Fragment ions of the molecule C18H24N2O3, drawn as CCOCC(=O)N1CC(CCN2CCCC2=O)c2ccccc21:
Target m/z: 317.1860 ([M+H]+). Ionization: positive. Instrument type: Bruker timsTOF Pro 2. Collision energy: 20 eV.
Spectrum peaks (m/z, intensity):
Ion m/z|relative abundance
243.1498|1.00
317.1864|0.65
158.0968|0.32
214.1230|0.11
299.1757|0.10
231.1498|0.08
132.0811|0.05
271.1454|0.04
98.0606|0.03
144.0809|0.02
281.1653|0.02
